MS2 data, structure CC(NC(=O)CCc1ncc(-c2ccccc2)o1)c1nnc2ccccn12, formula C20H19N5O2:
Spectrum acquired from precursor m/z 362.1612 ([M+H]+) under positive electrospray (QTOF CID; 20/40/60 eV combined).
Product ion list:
93.0452  330; 103.0548  277; 120.0561  155; 146.0720  999; 158.0606  296; 163.0986  45; 200.0714  466; 362.1621  520.
CCS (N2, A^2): 188.4
